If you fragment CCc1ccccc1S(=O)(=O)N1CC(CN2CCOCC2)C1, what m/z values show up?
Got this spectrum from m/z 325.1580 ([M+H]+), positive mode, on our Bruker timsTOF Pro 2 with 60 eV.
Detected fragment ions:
<moz>70.0659 72.0815 77.0392 79.0547 98.0605 100.0760 103.0545 105.0702</moz>
<intensity>123 65 106 95 51 999 90 153</intensity>
<label>"C4H8N+" "C4H10N+" "C6H5+" "C6H7+" "C5H8NO+" "C5H10NO+" "C8H7+" "C8H9+"</label>
CCS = 173.3
